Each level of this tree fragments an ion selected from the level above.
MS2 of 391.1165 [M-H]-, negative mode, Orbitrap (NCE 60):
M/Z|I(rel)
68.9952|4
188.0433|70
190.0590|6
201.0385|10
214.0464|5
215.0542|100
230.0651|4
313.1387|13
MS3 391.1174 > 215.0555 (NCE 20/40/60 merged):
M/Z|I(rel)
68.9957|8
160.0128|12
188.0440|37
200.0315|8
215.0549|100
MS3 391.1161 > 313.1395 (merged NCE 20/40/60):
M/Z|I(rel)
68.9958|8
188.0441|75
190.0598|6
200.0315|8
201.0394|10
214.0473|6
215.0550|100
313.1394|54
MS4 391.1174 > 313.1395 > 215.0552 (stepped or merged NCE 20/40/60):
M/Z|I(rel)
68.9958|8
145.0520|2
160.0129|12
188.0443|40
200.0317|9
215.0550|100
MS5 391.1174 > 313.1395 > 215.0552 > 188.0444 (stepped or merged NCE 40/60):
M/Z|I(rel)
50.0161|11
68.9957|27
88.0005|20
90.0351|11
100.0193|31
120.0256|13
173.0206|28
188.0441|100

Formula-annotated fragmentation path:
C14H18F3N6O2S- -(C6H12N2O2S)-> C8H6F3N4-
C14H18F3N6O2S- -(CH2O2S)-> C13H16F3N6- -(C5H10N2)-> C8H6F3N4- -(CHN)-> C7H5F3N3-
Question: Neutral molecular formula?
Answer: C14H19F3N6O2S
Question: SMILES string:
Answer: Cc1c(NCC2CCCN2S(C)(=O)=O)nn2c(C(F)(F)F)nnc2c1C
